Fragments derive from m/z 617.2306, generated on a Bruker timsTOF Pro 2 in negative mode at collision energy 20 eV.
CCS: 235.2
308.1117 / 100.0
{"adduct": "[2M-H]-", "formula": "C13H18F3NO4", "fragments": "308.1117 C13H17F3NO4-", "name": "4-[3-(trifluoromethyl)cyclohexanecarbonyl]morpholine-3-carboxylic acid", "smiles": "O=C(O)C1COCCN1C(=O)C1CCCC(C(F)(F)F)C1"}
